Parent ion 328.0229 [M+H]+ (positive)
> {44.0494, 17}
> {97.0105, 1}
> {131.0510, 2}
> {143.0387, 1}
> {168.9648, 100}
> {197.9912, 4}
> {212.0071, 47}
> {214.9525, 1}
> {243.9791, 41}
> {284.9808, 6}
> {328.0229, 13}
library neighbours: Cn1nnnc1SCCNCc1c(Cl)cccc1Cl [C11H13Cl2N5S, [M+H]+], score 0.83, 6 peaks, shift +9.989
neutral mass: 327.0153
formula: C11H14BrN5S
precursor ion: C11H15BrN5S+
fragments: 243.9791 C9H11BrNS+; 212.0071 C9H11BrN+; 197.9912 C8H9BrN+; 168.9648 C7H6Br+; 44.0494 C2H6N+
groups: secondary amine, thioether, benzene ring, aryl bromide
smiles: c1cc(Br)ccc1CNCCSc1nnnn1C
instrument: Orbitrap ID-X
collision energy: 20% (normalized)
